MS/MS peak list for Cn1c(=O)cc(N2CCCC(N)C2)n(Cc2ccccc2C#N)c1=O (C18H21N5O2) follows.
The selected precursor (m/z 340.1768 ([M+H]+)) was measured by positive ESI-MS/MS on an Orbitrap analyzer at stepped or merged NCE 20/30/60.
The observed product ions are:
peakList <- data.frame(moz = c(70.0647, 82.0647, 83.0725, 84.0804, 89.0381, 116.0490, 134.0596, 151.0862, 194.0921, 206.0921, 207.0999, 208.1077, 266.1282, 283.1551, 323.1501, 340.1765),
  i = c(2, 4, 3, 9, 11, 100, 5, 3, 5, 3, 7, 9, 15, 2, 38, 66))
